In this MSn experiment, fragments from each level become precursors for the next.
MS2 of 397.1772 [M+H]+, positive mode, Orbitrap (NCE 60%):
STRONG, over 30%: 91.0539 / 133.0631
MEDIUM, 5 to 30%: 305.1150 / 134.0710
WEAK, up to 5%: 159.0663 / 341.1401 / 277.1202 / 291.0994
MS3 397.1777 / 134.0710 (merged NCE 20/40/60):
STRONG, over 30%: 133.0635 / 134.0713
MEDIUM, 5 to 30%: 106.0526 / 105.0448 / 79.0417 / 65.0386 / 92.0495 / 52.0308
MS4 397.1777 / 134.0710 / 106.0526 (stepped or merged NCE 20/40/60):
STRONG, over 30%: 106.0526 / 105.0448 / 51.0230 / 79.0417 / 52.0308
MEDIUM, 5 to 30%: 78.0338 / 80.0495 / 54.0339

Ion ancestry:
C23H21N6O+, minus C16H13N3O gives C7H8N3+, minus CH2N gives C6H6N2+
formula: C23H20N6O
smiles: COc1cccc2c(NCc3ccccc3)nc(-n3c(N)nc4ccccc43)nc12
